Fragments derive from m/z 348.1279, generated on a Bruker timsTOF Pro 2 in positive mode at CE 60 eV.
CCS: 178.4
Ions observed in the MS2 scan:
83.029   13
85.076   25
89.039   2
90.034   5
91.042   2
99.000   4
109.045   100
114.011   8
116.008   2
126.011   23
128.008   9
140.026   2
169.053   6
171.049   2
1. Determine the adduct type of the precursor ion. [M+H]+
2. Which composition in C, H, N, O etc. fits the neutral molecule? C18H19ClFN3O
3. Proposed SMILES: c1ccc(F)cc1CC(=O)N1CCN(Cc2ccncc2Cl)CC1
